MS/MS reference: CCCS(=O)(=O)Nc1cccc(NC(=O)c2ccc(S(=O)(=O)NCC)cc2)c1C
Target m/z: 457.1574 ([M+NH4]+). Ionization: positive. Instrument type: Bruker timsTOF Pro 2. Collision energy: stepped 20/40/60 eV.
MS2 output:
[440.1314,100] "C19H26N3O5S2+"
[333.1154,95]
[305.1206,6]
[240.0893,10]
[225.1019,6]
[223.0871,19] "C14H11N2O+"
[221.0717,5] "C14H9N2O+"
[212.0382,66] "C9H10NO3S+"
[208.0643,6]
[195.0924,8] "C13H11N2+"
[148.0768,26]
[147.0562,13] "C8H7N2O+"
[121.0769,31] "C7H9N2+"
[121.0289,11]
